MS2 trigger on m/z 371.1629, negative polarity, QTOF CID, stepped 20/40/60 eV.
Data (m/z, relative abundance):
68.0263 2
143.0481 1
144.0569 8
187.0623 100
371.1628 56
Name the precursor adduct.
[M-H]-
neutral_monoisotopic_mass:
372.1699
What's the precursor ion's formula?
C21H19N6O-
Which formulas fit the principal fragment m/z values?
187.0623 C9H7N4O-; 144.0569 C8H6N3-
Note: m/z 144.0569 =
C8H6N3-
Q: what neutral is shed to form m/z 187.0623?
C12H12N2
Which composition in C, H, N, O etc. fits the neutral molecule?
C21H20N6O
DBE:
15
Substructure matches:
amide, benzene ring, pyrazole
SMILES:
Cc1nn(-c2ccccc2)c(C)c1CNC(=O)c1ccc(-n2cncn2)cc1
